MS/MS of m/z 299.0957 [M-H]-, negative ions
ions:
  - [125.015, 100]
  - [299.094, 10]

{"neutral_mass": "300.1029", "candidate_formulas": "C17H17ClN2O (+0.1 ppm), C12H14F2N4O3 (-1.4 ppm), C7H15ClF2N8O (+1.5 ppm), C12H17ClF4N2 (+4.5 ppm); 18 CHNOPSFCl formulas within 5 ppm", "formula": "C17H17ClN2O", "smiles": "O=C(Cc1ccc(Cl)cc1)NCc1cncc(C2CC2)c1", "name": "2-(4-chlorophenyl)-N-[(5-cyclopropylpyridin-3-yl)methyl]acetamide", "instrument": "Orbitrap ID-X", "collision_energy": "NCE 15%"}
